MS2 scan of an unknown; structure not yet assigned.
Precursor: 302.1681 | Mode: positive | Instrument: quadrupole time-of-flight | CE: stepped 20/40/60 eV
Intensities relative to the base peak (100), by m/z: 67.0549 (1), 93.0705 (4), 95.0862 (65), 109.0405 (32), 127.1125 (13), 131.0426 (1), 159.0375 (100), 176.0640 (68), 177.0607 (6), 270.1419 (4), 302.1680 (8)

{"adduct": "[M+H]+", "formula": "C14H21F2N3O2", "smiles": "COCC1(NC(=O)c2cc(C)n(C(F)F)n2)CCCCC1"}
